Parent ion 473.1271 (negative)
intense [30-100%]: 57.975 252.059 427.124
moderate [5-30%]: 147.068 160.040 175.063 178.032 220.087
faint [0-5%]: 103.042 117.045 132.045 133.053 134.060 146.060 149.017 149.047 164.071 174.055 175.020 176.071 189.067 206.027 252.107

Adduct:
[M+HCOO]-
Candidate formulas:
C18H25ClN4O4S (+0.9 ppm), C18H24F4O5S (+2.0 ppm), C24H20N4O2S (-4.2 ppm); 122 CHNOPSFCl formulas within 5 ppm
What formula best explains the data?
C24H20N4O2S
SMILES:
CC(=O)Nc1ccc(C(=O)CSc2nnc(-c3ccccc3)n2-c2ccccc2)cc1
Any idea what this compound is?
N-(4-{[(4,5-diphenyl-4H-1,2,4-triazol-3-yl)sulfanyl]acetyl}phenyl)acetamide
MS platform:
Orbitrap ID-X
Energy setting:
NCE 15/20/60 merged
